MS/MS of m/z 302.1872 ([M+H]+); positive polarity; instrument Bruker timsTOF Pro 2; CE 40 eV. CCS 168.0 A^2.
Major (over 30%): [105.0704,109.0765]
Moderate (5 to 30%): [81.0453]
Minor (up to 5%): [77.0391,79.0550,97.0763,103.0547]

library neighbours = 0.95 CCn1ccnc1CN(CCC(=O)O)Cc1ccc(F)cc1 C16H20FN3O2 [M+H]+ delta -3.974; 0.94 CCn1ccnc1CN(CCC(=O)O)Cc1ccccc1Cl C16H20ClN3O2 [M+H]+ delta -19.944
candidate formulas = C14H24FN3O3 (-0.8 ppm), C17H23N3O2 (+3.0 ppm), C11H25F2N3O4 (-4.6 ppm), C12H24ClN7 (+5.8 ppm), C12H23F4N3O (+7.3 ppm); 16 CHNOPSFCl formulas within 10 ppm
formula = C17H23N3O2
diagnostic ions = 77.0391 = phenyl
name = 3-{[(1-ethyl-1H-imidazol-2-yl)methyl][(3-methylphenyl)methyl]amino}propanoic acid
smiles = N(CCC(=O)O)(Cc1cccc(C)c1)Cc1nccn1CC
